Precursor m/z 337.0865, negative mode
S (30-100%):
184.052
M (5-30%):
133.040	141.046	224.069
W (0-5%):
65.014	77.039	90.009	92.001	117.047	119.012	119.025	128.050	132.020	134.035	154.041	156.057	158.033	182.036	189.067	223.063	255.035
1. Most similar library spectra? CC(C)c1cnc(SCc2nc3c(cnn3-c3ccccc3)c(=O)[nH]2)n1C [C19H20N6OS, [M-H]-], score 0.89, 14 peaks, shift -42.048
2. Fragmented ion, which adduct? [M-H]-
3. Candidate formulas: C12H20Cl2F4N2 (-0.6 ppm), C14H20ClFO6 (+1.6 ppm), C16H14N6OS (-3.6 ppm), C11H17F2N4O4P (-5.2 ppm), C19H10N6O (+6.4 ppm); 95 CHNOPSFCl formulas within 10 ppm
4. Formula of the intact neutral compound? C16H14N6OS
5. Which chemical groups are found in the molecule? thioether, benzene ring, imidazole, pyrazole, pyrimidine
6. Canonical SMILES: c1ccccc1-n1ncc2c(=O)[nH]c(CSc3nccn3C)nc21
7. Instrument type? Bruker timsTOF Pro 2
8. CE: 60 eV
9. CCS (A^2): 176.8
